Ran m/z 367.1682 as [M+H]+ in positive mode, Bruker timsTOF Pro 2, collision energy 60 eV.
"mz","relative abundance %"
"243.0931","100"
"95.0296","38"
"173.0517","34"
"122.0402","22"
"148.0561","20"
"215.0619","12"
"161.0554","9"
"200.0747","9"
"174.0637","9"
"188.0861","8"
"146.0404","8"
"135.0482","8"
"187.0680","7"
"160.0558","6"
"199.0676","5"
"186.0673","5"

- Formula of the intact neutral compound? C19H19FN6O
- Connectivity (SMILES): O=C(c1nn(-c2cccc(F)c2)c2c1CCCC2)N1CCn2ncnc2C1
